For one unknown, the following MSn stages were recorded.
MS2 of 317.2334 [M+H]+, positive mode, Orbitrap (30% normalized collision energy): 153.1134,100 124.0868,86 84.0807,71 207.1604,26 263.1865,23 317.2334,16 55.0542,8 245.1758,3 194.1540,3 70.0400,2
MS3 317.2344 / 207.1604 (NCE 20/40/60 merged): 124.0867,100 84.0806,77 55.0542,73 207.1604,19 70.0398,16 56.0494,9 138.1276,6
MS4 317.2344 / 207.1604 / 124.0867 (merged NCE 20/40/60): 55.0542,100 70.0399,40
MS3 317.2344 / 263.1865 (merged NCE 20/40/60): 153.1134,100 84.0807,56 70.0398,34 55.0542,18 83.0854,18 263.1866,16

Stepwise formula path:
C18H29N4O+, minus C7H10O gives C11H19N4+, minus C5H9N gives C6H10N3+
C18H29N4O+, minus C4H6 gives C14H23N4O+
{"formula": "C18H28N4O", "smiles": "O=C(CC1CCCC1)N1CCCCC1c1nncn1CC1CC1", "name": "2-CYCLOPENTYL-1-{2-[4-(CYCLOPROPYLMETHYL)-4H-1,2,4-TRIAZOL-3-YL]PIPERIDIN-1-YL}ETHAN-1-ONE"}
